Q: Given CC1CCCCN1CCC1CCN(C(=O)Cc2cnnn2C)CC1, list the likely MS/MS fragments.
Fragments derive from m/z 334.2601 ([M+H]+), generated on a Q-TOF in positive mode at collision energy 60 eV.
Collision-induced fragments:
strong (>30%): 112.1129
medium (5-30%): 82.0655 84.0811 96.0448 98.0606 98.0971 110.0969 125.0718 207.1500
weak (<5%): 96.0814 112.0633 113.0716 124.0517 124.1127 138.1285 194.1915
Ion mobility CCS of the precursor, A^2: 174.6
